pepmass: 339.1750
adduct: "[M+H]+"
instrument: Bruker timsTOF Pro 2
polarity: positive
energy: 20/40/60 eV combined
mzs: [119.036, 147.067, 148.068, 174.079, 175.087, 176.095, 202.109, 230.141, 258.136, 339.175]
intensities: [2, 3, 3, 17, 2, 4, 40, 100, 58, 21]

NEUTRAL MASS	338.1667
PRECURSOR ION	C15H21F2N6O+
FRAGMENTS	258.136 C13H16N5O+
FORMULA	C15H20F2N6O
RDBE	8
GROUPS	amide, aniline nitrogen, piperidine, imidazole, pyrimidine
SMILES	CCn1cnc2c(N3CCCCC3C(=O)NCC(F)F)ncnc21
